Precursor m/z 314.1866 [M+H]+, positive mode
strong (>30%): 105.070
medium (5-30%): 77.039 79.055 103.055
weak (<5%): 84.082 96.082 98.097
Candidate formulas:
C10H25ClFN7O (0.0 ppm), C18H23N3O2 (+0.9 ppm), C15H24FN3O3 (-2.7 ppm); 26 CHNOPSFCl formulas within 10 ppm
What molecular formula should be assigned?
C18H23N3O2
Ion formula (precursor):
C18H24N3O2+
Diagnostic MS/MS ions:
84.082 = tetrahydropyridinium (piperidine type); 77.039 = phenyl
Moieties:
amide, benzene ring, piperidine, imidazole
Compound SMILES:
O=C(COCCc1ccccc1)N1CCCC(n2ccnc2)C1
Instrument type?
Bruker timsTOF Pro 2
Collision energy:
60 eV
Collision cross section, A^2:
168.0
